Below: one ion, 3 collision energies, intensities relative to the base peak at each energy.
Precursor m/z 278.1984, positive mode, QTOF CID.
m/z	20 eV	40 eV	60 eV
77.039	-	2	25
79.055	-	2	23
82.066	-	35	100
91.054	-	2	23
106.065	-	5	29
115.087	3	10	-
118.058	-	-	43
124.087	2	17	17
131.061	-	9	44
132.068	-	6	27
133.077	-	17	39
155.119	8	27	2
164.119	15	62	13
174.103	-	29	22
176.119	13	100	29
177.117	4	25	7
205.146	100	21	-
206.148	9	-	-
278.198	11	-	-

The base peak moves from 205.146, C11H17N4+, at the lowest energy to 82.066, C5H8N+, at the highest.
Question: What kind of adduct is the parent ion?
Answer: [M+H]+
Question: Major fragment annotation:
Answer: 205.146 C11H17N4+, 176.119 C10H14N3+, 174.103 C10H12N3+, 164.119 C9H14N3+, 155.119 C8H15N2O+, 133.077 C8H9N2+, 132.068 C8H8N2+, 131.061 C8H7N2+
Question: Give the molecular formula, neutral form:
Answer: C14H23N5O
Question: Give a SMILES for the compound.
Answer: CCNC(=O)CN1CCCC1c1ccc(N(C)C)nn1
Question: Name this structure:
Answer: 2-{2-[6-(dimethylamino)pyridazin-3-yl]pyrrolidin-1-yl}-N-ethylacetamide
